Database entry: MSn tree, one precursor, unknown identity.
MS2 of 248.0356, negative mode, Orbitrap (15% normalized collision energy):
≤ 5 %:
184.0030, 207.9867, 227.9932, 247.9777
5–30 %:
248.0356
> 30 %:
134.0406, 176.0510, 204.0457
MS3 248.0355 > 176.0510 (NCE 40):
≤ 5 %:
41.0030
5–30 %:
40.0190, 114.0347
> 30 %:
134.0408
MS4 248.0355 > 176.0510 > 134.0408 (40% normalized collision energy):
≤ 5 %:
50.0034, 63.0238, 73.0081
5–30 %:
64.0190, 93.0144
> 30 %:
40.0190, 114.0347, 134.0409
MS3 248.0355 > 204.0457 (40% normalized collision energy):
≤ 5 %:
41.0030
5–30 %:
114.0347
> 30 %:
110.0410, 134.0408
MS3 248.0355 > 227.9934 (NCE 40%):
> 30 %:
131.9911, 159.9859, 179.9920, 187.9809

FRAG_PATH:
C12H7FNO4- -(C2O3)-> C10H7FNO- -(C2H2O)-> C8H5FN-
C12H7FNO4- -(CO2)-> C11H7FNO2-
- Ionization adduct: [M-H]-
- Which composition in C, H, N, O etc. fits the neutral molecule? C12H8FNO4
- Structure, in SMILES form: O=C(O)c1coc(C(=O)Nc2cccc(F)c2)c1
